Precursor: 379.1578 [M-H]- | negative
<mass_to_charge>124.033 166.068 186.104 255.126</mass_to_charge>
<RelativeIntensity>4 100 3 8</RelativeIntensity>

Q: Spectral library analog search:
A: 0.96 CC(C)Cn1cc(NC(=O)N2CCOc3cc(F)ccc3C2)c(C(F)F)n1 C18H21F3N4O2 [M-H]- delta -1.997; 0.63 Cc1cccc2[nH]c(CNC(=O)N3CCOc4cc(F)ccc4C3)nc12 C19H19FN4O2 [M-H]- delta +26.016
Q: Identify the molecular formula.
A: C21H21FN4O2
Q: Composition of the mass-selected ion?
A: C21H20FN4O2-
Q: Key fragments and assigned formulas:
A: 186.104 C11H12N3-, 166.068 C9H9FNO-
Q: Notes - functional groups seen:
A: urea, benzene ring, pyrazole, aryl fluoride
Q: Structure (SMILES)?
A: Cc1cc(NC(=O)N2CCOc3ccc(F)cc3C2)nn1Cc1ccccc1
Q: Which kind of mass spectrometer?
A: Bruker timsTOF Pro 2
Q: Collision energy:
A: 20 eV
Q: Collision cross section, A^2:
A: 197.9
